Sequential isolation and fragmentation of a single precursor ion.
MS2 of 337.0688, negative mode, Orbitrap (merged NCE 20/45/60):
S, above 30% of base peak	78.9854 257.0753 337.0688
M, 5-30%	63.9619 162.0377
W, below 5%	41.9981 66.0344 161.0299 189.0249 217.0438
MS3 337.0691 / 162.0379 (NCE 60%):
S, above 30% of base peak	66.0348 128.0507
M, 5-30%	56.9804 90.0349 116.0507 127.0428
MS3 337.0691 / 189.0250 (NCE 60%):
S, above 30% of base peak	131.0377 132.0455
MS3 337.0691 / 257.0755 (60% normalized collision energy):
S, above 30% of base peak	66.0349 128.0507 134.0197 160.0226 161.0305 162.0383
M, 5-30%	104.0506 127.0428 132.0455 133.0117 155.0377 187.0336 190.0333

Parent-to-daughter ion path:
C15H17N2O3S2-, minus C6H9NO3S gives C9H8NS-
C15H17N2O3S2-, minus C5H10NO2S gives C10H7NOS-
C15H17N2O3S2-, minus CH4O2S gives C14H13N2OS-
1. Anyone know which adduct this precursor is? [M-H]-
2. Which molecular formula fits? C15H18N2O3S2
3. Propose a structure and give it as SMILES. Cc1ccc(-c2c[nH]cc2C(=O)N2CCC(S(C)(=O)=O)C2)s1
